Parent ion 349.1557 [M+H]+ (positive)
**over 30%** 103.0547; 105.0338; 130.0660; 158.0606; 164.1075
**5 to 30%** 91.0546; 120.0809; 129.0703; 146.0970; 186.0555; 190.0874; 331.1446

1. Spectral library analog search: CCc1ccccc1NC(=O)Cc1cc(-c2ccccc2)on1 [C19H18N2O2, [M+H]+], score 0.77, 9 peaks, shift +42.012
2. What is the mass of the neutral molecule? 348.1474
3. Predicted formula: C21H20N2O3
4. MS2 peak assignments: 164.1075 C10H14NO+, 158.0606 C10H8NO+, 103.0547 C8H7+
5. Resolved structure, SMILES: O=C(Cc1coc(-c2ccccc2)n1)N1CCOC(c2ccccc2)C1
6. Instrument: Bruker timsTOF Pro 2
7. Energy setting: 40 eV
8. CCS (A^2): 187.7
